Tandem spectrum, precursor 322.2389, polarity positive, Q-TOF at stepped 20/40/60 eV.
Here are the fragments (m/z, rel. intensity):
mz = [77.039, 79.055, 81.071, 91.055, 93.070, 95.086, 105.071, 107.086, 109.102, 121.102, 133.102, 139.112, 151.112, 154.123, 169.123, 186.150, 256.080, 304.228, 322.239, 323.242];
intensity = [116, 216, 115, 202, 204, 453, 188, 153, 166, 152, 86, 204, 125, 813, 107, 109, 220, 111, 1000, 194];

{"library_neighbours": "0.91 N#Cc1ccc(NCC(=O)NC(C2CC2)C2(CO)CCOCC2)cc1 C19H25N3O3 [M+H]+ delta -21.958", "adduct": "[M+H]+", "neutral_mass": "321.2304", "formula": "C19H31NO3", "smiles": "O=C(CC1CC2CCC1C2)NC(C1CC1)C1(CO)CCOCC1"}
